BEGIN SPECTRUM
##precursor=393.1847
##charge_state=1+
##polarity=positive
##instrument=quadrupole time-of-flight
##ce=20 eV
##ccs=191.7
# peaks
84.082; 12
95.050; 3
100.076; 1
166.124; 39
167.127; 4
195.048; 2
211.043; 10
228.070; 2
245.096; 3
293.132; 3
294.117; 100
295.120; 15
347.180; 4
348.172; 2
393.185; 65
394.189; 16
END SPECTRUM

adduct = [M+H]+
precursor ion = C20H29N2O4S+
fragments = 347.180 C19H27N2O2S+; 294.117 C15H20NO3S+; 211.043 C10H11O3S+; 166.124 C10H16NO+; 84.082 C5H10N+
formula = C20H28N2O4S
groups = amide; sulfonamide; benzene ring
smiles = CC1(C)Cc2cccc(S(=O)(=O)NC3(C(=O)NCC4CC4)CCCC3)c2O1
name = N-(cyclopropylmethyl)-1-(2,2-dimethyl-2,3-dihydro-1-benzofuran-7-sulfonamido)cyclopentane-1-carboxamide
